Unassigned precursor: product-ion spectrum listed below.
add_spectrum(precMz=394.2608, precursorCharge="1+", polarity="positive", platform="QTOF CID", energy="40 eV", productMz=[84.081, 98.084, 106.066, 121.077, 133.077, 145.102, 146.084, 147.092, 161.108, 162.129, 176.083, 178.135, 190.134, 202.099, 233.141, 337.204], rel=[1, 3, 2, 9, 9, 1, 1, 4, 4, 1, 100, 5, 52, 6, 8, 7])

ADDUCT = [M+H]+
FORMULA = C23H31N5O
RDBE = 11
SMILES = CN1CCN(c2ccc(CNC(=O)N3CCC(Cc4ccccc4)C3)cn2)CC1
NAME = 3-benzyl-N-{[6-(4-methylpiperazin-1-yl)pyridin-3-yl]methyl}pyrrolidine-1-carboxamide
